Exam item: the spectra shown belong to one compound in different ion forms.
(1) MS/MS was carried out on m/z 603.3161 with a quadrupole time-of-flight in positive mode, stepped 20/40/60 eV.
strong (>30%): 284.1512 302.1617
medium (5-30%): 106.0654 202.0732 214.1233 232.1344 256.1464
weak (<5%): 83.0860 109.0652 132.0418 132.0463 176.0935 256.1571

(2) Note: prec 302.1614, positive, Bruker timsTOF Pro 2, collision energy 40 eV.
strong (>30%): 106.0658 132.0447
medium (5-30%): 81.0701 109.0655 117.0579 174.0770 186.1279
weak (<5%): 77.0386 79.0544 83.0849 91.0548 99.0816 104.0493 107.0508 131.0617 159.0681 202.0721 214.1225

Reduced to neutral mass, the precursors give 301.1544 from 603.3161 as [2M+H]+; 301.1541 from 302.1614 as [M+H]+.
Based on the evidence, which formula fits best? C15H19N5O2
Peak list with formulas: from the [M+H]+ precursor, 186.1279 C13H16N+, 132.0447 C8H6NO+, 109.0655 C7H9O+, 106.0658 C7H8N+, 81.0701 C6H9+
Assigned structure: c1cc(Cc2nnn[nH]2)ccc1NC(=O)C1(O)CCCCC1
